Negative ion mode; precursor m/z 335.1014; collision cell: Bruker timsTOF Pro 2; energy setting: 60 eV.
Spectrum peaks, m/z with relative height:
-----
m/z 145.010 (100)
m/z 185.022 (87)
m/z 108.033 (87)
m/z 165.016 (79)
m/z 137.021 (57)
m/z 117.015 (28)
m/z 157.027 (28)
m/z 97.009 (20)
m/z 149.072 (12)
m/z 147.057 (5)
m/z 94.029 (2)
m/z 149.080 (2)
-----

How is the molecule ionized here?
[M-H]-
What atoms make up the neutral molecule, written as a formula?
C17H15F3N2O2
Structure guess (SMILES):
c12ncccc1N(C(=O)Cc1ccc(C(F)(F)F)cc1)CC(C)O2
